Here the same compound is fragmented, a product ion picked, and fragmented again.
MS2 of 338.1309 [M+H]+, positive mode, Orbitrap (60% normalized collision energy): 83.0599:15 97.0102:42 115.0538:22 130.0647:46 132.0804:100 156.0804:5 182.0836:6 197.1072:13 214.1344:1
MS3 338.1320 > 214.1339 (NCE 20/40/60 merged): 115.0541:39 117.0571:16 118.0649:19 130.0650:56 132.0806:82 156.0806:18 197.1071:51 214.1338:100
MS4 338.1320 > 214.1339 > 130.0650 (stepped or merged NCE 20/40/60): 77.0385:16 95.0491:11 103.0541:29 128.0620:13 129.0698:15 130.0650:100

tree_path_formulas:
C19H20N3OS+ -(C6H4OS)-> C13H16N3+ -(C4H8N2)-> C9H8N+
FORMULA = C19H19N3OS
SMILES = Cn1cc(C2CN(C(=O)Cc3cccs3)Cc3ccccc32)cn1
